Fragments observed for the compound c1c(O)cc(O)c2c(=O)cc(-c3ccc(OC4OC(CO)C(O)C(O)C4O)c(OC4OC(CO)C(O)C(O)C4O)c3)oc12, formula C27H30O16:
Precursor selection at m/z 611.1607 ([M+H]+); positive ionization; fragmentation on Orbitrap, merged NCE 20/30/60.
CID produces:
peak(287.0554, 100)
peak(449.1082, 39)
peak(153.0179, 2)
